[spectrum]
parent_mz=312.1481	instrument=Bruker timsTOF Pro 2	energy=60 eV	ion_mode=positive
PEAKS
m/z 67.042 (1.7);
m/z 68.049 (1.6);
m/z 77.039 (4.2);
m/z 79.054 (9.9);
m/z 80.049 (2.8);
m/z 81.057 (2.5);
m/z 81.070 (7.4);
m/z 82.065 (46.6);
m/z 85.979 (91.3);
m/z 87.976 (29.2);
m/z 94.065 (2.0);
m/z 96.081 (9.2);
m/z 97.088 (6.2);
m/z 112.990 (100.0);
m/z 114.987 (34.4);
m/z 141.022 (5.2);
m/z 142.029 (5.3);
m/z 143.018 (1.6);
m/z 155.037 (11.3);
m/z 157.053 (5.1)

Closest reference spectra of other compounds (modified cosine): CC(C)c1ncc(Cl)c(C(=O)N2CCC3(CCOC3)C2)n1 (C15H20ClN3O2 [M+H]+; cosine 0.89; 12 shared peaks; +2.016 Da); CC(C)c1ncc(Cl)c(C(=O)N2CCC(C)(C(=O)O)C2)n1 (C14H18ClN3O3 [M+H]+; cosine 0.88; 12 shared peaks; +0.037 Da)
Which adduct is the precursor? [M+H]+
Formula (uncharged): C15H22ClN3O2
What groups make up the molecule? amide, methoxy, pyrrolidine, pyrimidine, aryl chloride
What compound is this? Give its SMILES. COCC1(C)CCN(C(=O)c2nc(C(C)C)ncc2Cl)C1
